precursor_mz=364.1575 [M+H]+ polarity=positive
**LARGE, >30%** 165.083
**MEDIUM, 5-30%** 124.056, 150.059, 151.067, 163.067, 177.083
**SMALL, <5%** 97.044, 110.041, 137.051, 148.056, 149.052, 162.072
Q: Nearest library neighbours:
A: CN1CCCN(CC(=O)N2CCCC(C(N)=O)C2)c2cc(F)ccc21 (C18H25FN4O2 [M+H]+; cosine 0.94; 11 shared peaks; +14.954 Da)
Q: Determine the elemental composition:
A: C20H18FN5O
Q: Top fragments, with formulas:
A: 177.083 C10H10FN2+; 165.083 C9H10FN2+; 163.067 C9H8FN2+; 151.067 C8H8FN2+; 150.059 C8H7FN2+; 124.056 C7H7FN+
Q: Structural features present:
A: aniline nitrogen; nitrile; benzene ring; aryl fluoride
Q: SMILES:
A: CN1CCCN(Cc2nnc(-c3ccc(C#N)cc3)o2)c2cc(F)ccc21
Q: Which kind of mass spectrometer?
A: Bruker timsTOF Pro 2
Q: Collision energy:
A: 60 eV
Q: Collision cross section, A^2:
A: 191.7
